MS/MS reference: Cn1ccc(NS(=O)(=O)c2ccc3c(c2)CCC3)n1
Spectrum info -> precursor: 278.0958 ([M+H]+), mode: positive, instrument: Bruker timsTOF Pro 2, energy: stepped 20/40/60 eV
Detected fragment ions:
m/e|Abund|Annotation
69.0448|0.07|C3H5N2+
91.0543|0.06|C7H7+
96.0557|0.79|C4H6N3+
97.0633|0.54|
115.0543|0.10|C9H7+
117.0702|0.12|C9H9+
171.0920|0.11|
172.0987|0.06|
181.0321|0.04|C9H9O2S+
185.1078|0.06|
197.0947|0.11|
212.1188|0.45|
260.0850|0.06|C13H14N3OS+
278.0964|1.00|C13H16N3O2S+
